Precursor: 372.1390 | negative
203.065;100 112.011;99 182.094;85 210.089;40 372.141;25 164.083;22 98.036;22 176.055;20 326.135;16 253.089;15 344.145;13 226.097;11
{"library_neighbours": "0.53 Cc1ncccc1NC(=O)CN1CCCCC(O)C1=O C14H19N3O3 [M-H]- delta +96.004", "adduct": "[M-H]-", "formula": "C19H23N3O3S", "rdbe": "10", "smiles": "Cc1nc(NC(=O)CN2CCCCC(O)C2=O)sc1Cc1ccccc1", "instrument": "Bruker timsTOF Pro 2", "collision_energy": "40 eV", "ccs": "197.9"}
